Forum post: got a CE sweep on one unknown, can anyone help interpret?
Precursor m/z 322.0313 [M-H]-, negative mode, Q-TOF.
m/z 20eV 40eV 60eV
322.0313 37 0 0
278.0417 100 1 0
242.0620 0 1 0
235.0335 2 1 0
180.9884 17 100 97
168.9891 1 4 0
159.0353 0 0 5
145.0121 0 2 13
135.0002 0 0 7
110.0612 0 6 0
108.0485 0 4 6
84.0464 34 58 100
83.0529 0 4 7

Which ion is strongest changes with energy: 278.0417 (C14H13ClNOS-) at the low end, 84.0464 (C4H6NO-) at the high end.
fragments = 278.0417 C14H13ClNOS-, 180.9884 C9H6ClS-, 145.0121 C9H5S-, 84.0464 C4H6NO-
formula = C15H14ClNO3S
smiles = Cc1c(CNC(=O)C2(C(=O)O)CC2)sc2ccc(Cl)cc12
name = 1-{[(5-chloro-3-methyl-1-benzothiophen-2-yl)methyl]carbamoyl}cyclopropane-1-carboxylic acid
